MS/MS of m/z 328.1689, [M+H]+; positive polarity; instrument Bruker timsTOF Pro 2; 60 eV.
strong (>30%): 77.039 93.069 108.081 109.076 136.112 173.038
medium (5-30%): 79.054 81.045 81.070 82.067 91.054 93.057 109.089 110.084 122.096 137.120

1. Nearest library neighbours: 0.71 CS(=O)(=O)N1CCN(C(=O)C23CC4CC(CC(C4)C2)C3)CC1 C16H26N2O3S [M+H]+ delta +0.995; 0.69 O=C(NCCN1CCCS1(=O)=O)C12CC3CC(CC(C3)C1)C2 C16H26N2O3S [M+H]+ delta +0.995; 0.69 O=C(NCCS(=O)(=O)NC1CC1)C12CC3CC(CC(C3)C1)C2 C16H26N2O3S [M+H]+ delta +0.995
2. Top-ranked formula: C15H25N3O3S
3. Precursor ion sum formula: C15H26N3O3S+
4. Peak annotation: 136.112 C9H14N+, 110.084 C6H10N2+, 109.089 C7H11N+, 109.076 C6H9N2+, 108.081 C7H10N+, 93.069 C7H9+, 91.054 C7H7+, 77.039 C6H5+
5. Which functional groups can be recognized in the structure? alcohol, sulfonamide, piperidine, imidazole
6. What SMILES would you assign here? CCn1cc(S(=O)(=O)N2CCC3(O)CCCCC3C2)nc1C
7. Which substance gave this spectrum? 2-[(1-ethyl-2-methyl-1H-imidazol-4-yl)sulfonyl]-decahydroisoquinolin-4a-ol
